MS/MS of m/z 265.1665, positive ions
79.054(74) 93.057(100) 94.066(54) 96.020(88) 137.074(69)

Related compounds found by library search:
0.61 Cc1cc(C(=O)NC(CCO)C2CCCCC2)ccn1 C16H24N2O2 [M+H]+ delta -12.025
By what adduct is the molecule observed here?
[M+H-CH3OH]+
Monoisotopic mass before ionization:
296.1848
Which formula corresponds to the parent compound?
C14H24N4O3
Peak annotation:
96.020 C3H2N3O+, 93.057 C6H7N+, 79.054 C6H7+
Which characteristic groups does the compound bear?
amide; methoxy
In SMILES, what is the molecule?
COCCC1(NC(=O)c2ncn(C(C)(C)C)n2)CCOC1
Which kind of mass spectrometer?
Bruker timsTOF Pro 2
Energy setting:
60 eV
CCS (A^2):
161.1
